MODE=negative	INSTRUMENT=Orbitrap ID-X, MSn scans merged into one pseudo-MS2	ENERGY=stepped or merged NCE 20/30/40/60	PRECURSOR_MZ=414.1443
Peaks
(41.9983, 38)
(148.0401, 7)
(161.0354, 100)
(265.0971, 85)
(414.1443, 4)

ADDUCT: [M-H]-
FORMULA: C24H21N3O4
SMILES: O=C(NO)c1ccc(Cn2c(=O)n(CCc3ccccc3)c(=O)c3ccccc32)cc1
